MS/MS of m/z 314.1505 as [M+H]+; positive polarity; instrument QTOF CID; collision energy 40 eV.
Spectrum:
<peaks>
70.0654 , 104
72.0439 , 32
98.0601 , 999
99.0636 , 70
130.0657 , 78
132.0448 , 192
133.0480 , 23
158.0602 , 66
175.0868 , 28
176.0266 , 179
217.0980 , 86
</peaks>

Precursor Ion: C17H20N3O3+
Formula: C17H19N3O3
Smiles: N#Cc1ccc(OC2CN(C(=O)CC3CCCC(=O)N3)C2)cc1
